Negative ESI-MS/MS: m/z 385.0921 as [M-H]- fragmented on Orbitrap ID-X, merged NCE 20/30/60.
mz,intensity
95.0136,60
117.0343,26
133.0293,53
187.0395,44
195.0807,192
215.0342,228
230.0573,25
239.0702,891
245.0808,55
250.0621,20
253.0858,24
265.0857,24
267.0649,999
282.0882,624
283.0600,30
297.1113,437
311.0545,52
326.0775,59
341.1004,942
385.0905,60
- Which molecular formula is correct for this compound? C20H18O8
- Predicted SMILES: COc1cc(C2=CC(=O)OC2CC(=O)O)c(OC)c(O)c1-c1ccc(O)cc1
